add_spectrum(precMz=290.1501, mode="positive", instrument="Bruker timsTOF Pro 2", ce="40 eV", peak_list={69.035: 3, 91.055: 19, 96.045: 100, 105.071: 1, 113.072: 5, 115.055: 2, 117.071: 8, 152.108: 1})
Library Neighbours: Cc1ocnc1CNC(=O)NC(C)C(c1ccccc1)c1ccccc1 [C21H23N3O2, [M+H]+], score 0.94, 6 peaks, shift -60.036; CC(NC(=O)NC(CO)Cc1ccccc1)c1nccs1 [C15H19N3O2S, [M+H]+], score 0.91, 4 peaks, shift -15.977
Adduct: [M+H]+
Candidate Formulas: C7H21ClFN7O2 (-0.4 ppm), C15H19N3O3 (+0.6 ppm), C10H22F3N3OS (-2.6 ppm), C12H23ClF3NO (+2.8 ppm), C10H20ClN7O (+3.6 ppm); 20 CHNOPSFCl formulas within 10 ppm
Formula: C15H19N3O3
Fragments: 117.071 C9H9+, 113.072 C5H9N2O+, 96.045 C5H6NO+, 91.055 C7H7+
Diagnostic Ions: 91.055 = benzyl/tropylium
Smiles: c1(CC(CO)NC(=O)NCc2ncoc2C)ccccc1
